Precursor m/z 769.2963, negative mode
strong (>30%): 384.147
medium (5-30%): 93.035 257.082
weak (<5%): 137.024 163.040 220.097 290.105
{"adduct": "[2M-H]-", "neutral_mass": "385.1525", "formula": "C21H23NO6", "fragments": "384.147 C21H22NO6-, 257.082 C15H13O4-, 137.024 C7H5O3-, 93.035 C6H5O-", "smiles": "C1CN(C(=O)c2ccccc2OCCOc2ccccc2)CC(CC(=O)O)O1", "name": "2-{4-[2-(2-phenoxyethoxy)benzoyl]morpholin-2-yl}acetic acid", "instrument": "Bruker timsTOF Pro 2", "collision_energy": "20/40/60 eV combined", "ccs": "269.1"}
